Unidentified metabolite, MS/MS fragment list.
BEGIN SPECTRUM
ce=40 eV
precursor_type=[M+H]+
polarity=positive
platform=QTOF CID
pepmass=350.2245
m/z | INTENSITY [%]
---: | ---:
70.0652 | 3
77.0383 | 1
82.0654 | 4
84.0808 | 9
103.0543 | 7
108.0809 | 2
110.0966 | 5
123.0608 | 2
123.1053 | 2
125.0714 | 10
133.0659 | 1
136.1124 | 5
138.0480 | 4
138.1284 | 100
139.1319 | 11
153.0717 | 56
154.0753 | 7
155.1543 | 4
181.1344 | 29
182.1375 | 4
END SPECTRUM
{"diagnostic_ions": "84.0808 = tetrahydropyridinium (piperidine type)", "formula": "C19H28FN3O2", "smiles": "C(=O)(NC1CCN(CC(=C)C)CC1)NC(C)c1c(F)cccc1OC", "name": "3-[1-(2-fluoro-6-methoxyphenyl)ethyl]-1-[1-(2-methylprop-2-en-1-yl)piperidin-4-yl]urea"}
